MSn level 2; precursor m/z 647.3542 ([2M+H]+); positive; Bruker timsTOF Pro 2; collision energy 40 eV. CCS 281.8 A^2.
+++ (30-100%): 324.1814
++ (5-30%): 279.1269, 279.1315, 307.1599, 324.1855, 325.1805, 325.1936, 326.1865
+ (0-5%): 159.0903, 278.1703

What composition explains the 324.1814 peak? C18H22N5O+. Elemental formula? C18H21N5O. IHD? 11. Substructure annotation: amide, benzene ring, pyridine, imidazole. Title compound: 6-{[3-(1H-1,3-benzodiazol-2-yl)propyl]amino}-N-ethylpyridine-3-carboxamide. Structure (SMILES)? CCNC(=O)c1ccc(NCCCc2nc3ccccc3[nH]2)nc1.
